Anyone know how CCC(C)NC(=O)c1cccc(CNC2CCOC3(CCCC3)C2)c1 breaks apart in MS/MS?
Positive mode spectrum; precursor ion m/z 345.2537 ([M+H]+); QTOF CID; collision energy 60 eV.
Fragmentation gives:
[mass: 65.0388 | rel: 46 / mass: 67.0544 | rel: 60 / mass: 77.0387 | rel: 40 / mass: 79.0544 | rel: 48 / mass: 85.0649 | rel: 38 / mass: 90.0468 | rel: 31 / mass: 91.0546 | rel: 999 / mass: 106.0655 | rel: 50 / mass: 109.1017 | rel: 20 / mass: 118.0419 | rel: 40 / mass: 119.0496 | rel: 963 / mass: 134.0606 | rel: 133]
